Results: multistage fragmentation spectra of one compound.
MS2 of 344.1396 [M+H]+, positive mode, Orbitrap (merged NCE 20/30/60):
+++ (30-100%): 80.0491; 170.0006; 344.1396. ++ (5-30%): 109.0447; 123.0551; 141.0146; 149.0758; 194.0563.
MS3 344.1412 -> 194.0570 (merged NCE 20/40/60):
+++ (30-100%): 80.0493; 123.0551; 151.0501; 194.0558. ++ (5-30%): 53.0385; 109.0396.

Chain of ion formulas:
C18H19FN3O3+ -(C10H11F)-> C8H8N3O3+
Q: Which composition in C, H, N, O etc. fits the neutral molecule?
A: C18H18FN3O3
Q: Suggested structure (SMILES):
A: [nH]1c2c(c(=O)[nH]c1=O)CCN(C(=O)C(c1ccc(F)cc1)C1CC1)C2
